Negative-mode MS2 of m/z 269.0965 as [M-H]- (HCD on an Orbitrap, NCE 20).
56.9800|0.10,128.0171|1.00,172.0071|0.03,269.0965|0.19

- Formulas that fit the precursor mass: C12H18N2O3S (-0.1 ppm), C10H20F2N2S2 (+0.7 ppm), C10H20FO5P (+2.0 ppm), C7H19ClN6OS (+3.0 ppm), C9H19FN2O4S (-4.4 ppm); 13 CHNOPSFCl formulas within 5 ppm
- What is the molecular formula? C12H18N2O3S
- Determine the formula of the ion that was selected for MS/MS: C12H17N2O3S-
- Assign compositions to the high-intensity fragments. 128.0171 C5H6NOS-
- Best-matching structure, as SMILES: s1c(C(=O)NC2(C)CCOCC2)cnc1C(C)O
